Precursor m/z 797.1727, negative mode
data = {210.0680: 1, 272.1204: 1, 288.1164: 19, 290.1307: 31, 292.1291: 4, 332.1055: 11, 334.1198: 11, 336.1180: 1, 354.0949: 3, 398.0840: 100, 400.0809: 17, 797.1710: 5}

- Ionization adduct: [2M-H]-
- Molecular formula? C18H22ClNO5S
- How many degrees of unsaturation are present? 8
- Resolved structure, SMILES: CC(C)(Cc1cccc(Cl)c1)C(=O)N1CC2(C1)C(C(=O)O)CCS2(=O)=O
- Instrument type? Bruker timsTOF Pro 2
- Energy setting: stepped 20/40/60 eV
- CCS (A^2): 266.6
